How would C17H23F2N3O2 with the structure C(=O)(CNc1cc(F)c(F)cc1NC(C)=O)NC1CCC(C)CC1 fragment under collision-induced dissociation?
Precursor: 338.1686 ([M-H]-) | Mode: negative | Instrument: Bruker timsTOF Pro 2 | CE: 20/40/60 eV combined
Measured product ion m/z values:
133.0223  6
142.0355  17
153.0273  71
181.0210  2
181.0612  7
183.0370  41
199.0659  2
276.1237  3
296.1585  69
320.1577  2
338.1679  100
